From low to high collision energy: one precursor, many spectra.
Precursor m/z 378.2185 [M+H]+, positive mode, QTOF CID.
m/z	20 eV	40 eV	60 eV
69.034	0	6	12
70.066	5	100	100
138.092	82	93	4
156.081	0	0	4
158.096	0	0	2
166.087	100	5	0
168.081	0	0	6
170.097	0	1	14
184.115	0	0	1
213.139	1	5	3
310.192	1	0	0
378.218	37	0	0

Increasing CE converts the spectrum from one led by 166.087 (C9H12NO2+) to one led by 70.066 (C4H8N+).
Q: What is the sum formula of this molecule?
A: C23H27N3O2
Q: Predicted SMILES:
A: O=C(C1CCCN1C(=O)C1CC1)N1CCC(c2cccc3cnccc23)CC1
